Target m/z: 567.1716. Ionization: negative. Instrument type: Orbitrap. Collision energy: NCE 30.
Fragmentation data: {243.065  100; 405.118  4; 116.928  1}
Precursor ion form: [M-H]-
Give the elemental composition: C26H32O14
double_bond_equivalents: 11
What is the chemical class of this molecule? Phenylpropanoids and polyketides > Stilbenes > Stilbene glycosides
Elucidated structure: OCC1OC(Oc2cc(O)cc(C=Cc3ccc(OC4OC(CO)C(O)C(O)C4O)cc3O)c2)C(O)C(O)C1O
Identified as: Mulberroside A
